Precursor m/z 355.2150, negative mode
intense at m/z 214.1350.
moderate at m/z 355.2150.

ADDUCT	[M-H]-
FORMULA	C20H28N4O2
FRAGMENTS	214.1350 C13H16N3-
SMILES	CCNC(=O)CCCC(=O)N1CCCC(c2nc3ccc(C)cc3[nH]2)C1
NAME	N-ethyl-5-[3-(5-methyl-1H-1,3-benzodiazol-2-yl)piperidin-1-yl]-5-oxopentanamide
INSTRUMENT	Orbitrap ID-X
COLLISION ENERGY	NCE 30%
